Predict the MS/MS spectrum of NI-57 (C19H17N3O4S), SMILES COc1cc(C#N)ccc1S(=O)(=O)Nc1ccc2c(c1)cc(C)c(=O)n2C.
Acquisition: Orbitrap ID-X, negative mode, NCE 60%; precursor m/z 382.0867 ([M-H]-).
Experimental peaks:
302.0923(100)
287.0689(49)
172.0637(25)
133.0165(21)
261.0659(21)
187.0872(19)
102.0345(17)
288.0768(12)
276.0893(12)
303.0999(11)
271.0742(8)
105.0215(8)
273.0534(5)
132.0450(4)
286.0977(4)
186.0791(4)
183.0557(4)
185.0715(3)
134.0467(3)
275.0818(3)
